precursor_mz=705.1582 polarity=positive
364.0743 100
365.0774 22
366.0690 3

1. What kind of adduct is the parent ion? [2M+Na]+
2. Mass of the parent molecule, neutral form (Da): 341.0846
3. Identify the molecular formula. C14H16FN3O4S
4. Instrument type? Bruker timsTOF Pro 2
5. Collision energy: stepped 20/40/60 eV
6. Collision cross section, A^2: 246.6
